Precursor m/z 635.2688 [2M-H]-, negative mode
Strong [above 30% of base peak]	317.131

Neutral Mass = 318.1380
Formula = C17H19FN2O3
Precursor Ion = C34H37F2N4O6-
Fragments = 317.131 C17H18FN2O3-
Instrument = Bruker timsTOF Pro 2
Collision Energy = 40 eV
Ccs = 245.4
